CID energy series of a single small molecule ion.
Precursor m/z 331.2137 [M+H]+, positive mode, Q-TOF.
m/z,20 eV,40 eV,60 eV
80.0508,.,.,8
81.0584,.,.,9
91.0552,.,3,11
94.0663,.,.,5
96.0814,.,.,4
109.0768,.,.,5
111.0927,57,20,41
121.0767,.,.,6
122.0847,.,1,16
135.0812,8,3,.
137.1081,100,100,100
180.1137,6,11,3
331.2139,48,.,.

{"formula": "C18H26N4O2", "smiles": "CCOc1ccccc1CNC(=O)NC(C)c1c(C)nn(C)c1C"}
